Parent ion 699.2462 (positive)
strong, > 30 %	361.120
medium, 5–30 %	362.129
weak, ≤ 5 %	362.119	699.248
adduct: [2M+Na]+
formula: C16H22N2O4S
precursor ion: C32H44N4NaO8S2+
instrument: Bruker timsTOF Pro 2
collision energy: 20 eV
ccs: 292.0
